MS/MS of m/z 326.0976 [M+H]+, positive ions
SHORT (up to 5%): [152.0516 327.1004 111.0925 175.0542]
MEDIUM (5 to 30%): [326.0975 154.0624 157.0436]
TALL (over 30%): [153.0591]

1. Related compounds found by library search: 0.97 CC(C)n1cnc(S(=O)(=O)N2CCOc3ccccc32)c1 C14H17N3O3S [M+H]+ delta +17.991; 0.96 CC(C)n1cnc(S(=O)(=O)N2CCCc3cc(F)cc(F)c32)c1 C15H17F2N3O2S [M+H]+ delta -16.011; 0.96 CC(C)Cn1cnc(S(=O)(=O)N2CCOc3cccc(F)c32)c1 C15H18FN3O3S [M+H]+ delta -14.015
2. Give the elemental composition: C14H16FN3O3S
3. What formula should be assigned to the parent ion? C14H17FN3O3S+
4. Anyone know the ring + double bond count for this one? 8
5. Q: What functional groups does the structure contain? aniline nitrogen; sulfonamide; benzene ring; imidazole; aryl fluoride
6. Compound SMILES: CC(C)n1cnc(S(=O)(=O)N2CCOc3cc(F)ccc32)c1
7. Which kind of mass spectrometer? Bruker timsTOF Pro 2
8. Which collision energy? 20 eV
9. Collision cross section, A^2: 168.8
